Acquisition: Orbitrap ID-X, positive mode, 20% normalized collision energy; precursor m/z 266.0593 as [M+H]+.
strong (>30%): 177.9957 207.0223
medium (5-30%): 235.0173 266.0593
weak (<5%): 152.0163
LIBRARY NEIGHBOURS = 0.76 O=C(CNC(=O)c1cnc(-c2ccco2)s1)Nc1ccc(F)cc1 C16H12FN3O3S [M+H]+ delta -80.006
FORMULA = C11H11N3O3S
SMILES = CNC(=O)CNC(=O)c1cnc(-c2ccco2)s1
